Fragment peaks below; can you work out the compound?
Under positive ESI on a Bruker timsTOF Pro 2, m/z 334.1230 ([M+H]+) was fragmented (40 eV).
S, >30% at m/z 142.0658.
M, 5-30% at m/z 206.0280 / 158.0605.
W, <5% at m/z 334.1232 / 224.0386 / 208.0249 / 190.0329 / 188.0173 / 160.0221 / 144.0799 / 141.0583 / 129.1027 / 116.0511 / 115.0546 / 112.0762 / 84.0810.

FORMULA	C16H19N3O3S
SMILES	Cc1ccc2cccnc2c1S(=O)(=O)N1CCCC(C(N)=O)C1
NAME	1-[(7-methylquinolin-8-yl)sulfonyl]piperidine-3-carboxamide
